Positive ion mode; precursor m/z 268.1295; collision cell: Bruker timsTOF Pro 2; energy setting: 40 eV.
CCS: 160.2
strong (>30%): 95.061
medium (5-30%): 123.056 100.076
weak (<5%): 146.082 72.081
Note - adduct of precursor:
[M+H]+
Q: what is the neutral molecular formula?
C12H17N3O4
What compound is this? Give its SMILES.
CC1CN(C(=O)Cc2cnn(C)c2)CC(C(=O)O)O1
Common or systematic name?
rac-(2R,6R)-6-methyl-4-[2-(1-methyl-1H-pyrazol-4-yl)acetyl]morpholine-2-carboxylic acid
